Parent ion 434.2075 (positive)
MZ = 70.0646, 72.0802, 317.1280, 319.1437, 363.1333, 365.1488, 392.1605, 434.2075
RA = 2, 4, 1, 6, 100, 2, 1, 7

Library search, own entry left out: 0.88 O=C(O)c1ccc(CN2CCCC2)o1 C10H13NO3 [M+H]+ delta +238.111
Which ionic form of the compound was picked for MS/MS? [M+H]+
Based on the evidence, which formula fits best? C25H27N3O4
Class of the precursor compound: Alkaloids and derivatives > Camptothecins
Compound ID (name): Belotecan
Proposed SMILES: C1OC(=O)C(O)(CC)c2cc3n(c(=O)c21)Cc1c-3nc2ccccc2c1CCNC(C)C
MS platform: Orbitrap ID-X
Which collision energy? NCE 30
